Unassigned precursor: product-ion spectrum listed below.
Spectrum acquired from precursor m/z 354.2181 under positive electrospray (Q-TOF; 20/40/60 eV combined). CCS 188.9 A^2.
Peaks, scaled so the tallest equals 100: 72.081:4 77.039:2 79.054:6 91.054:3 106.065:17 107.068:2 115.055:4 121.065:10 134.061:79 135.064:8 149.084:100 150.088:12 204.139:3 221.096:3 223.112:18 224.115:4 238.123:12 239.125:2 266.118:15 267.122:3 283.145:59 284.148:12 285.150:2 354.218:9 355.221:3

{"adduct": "[M+H]+", "neutral_losses": "C4H9N (pyrrolidine) to 283.145", "formula": "C21H27N3O2", "smiles": "COc1ccc(C(CNC(C(N)=O)c2ccccc2)N2CCCC2)cc1"}
